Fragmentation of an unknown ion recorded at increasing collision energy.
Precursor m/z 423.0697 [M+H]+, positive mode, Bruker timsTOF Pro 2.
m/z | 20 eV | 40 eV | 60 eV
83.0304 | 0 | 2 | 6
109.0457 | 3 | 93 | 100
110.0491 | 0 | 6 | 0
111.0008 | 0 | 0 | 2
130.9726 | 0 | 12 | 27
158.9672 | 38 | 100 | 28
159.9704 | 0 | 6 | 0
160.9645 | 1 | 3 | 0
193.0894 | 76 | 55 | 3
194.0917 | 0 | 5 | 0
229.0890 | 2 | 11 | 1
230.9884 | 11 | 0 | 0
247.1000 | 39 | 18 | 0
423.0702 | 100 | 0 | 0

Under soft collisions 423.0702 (C18H17ClFN4O3S+) leads; under hard collisions 109.0457 (C7H6F+) leads.
Q: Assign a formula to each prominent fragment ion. 230.9884 C9H8ClO3S+; 109.0457 C7H6F+. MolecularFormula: C18H16ClFN4O3S. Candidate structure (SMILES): c1nc(NC(=O)CCS(=O)(=O)c2ccccc2Cl)nn1Cc1cccc(F)c1.
